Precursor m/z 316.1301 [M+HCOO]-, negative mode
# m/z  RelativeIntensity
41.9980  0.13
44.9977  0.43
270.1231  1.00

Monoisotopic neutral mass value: 271.1321. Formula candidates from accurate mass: C15H17N3O2 (-0.7 ppm), C10H17F4N3O (+4.1 ppm), C12H18FN3O3 (-4.9 ppm); 10 CHNOPSFCl formulas within 5 ppm. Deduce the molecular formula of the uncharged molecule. C15H17N3O2. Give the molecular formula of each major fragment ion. 41.9980 CNO-. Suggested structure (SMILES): COc1cccc(C(=O)NC2CCc3nc[nH]c3C2)c1. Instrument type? Orbitrap ID-X. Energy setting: merged NCE 15/20/60.
